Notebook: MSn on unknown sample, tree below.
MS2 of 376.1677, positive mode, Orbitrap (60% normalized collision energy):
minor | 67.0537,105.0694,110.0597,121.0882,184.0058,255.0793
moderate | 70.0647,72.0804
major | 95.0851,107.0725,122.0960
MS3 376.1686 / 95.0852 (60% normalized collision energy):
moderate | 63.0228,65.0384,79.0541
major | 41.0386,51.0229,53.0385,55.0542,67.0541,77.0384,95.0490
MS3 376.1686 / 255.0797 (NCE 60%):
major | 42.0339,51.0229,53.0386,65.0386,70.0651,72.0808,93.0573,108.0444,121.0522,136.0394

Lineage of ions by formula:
C19H26N3O3S+, minus C8H11N gives C11H15N2O3S+
{"adduct": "[M+H]+", "formula": "C19H25N3O3S", "smiles": "Cc1cccc(NC(=O)c2[nH]c(C)c(S(=O)(=O)N3CCCC3)c2C)c1C", "name": "N-(2,3-DIMETHYLPHENYL)-3,5-DIMETHYL-4-(PYRROLIDINE-1-SULFONYL)-1H-PYRROLE-2-CARBOXAMIDE"}
